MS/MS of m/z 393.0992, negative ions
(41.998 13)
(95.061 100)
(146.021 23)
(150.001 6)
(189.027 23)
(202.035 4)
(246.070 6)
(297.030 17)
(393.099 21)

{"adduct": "[M-H]-", "formula": "C18H17F3N4OS", "precursor_ion": "C18H16F3N4OS-", "fragments": "246.070 C12H12N3OS-; 41.998 CNO-", "diagnostic_ions": "41.998 = cyanate", "smiles": "Cc1cc(C)n(C(CNC(=O)c2ccc(C(F)(F)F)nc2)c2ccsc2)n1", "instrument": "Orbitrap ID-X", "collision_energy": "30% (normalized)"}
